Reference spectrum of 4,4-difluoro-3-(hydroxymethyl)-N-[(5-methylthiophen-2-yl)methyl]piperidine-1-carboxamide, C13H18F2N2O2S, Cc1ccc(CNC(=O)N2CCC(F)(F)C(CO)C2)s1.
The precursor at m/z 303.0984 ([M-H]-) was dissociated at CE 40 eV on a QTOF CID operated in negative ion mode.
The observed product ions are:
strong (>30%): 80.051 [C5H6N-] 92.051 [C6H6N-] 97.012 [C5H5S-] 100.057 [C5H7FN-] 110.041 [C6H5FN-] 126.038 [C6H8NS-]
medium (5-30%): 110.061 [C6H8NO-] 130.067 [C6H9FNO-]
